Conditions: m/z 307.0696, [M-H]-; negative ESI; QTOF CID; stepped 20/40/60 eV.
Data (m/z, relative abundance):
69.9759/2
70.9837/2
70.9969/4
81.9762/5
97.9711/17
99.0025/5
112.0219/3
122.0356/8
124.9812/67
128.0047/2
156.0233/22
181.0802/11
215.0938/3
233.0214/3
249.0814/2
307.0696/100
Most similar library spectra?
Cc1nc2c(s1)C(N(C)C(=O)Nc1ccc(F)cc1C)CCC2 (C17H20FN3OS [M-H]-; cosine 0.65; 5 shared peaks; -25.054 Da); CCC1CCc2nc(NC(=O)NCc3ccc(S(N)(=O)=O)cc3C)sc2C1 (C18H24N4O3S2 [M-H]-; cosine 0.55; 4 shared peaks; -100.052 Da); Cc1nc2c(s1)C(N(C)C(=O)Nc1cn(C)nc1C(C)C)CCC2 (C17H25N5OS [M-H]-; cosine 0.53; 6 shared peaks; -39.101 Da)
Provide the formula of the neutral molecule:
C13H16N4OS2
Elucidated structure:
C1CCC(N(C)C(=O)Nc2cnsc2)c2sc(C)nc21
Library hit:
3-methyl-3-(2-methyl-4,5,6,7-tetrahydro-1,3-benzothiazol-7-yl)-1-(1,2-thiazol-4-yl)urea
